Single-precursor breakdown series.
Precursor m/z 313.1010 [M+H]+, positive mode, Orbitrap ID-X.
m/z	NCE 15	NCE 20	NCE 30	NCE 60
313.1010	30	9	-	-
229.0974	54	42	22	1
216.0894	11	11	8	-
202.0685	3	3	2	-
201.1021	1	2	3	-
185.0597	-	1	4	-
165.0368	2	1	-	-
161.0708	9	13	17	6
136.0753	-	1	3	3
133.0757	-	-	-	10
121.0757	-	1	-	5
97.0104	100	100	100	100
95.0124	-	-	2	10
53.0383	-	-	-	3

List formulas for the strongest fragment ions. 229.0974 C13H13N2O2+; 216.0894 C12H12N2O2+; 161.0708 C9H9N2O+; 97.0104 C5H5S+
Which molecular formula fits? C17H16N2O2S
What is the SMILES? Cc1cc(NCc2cccs2)ccc1NC(=O)c1ccco1
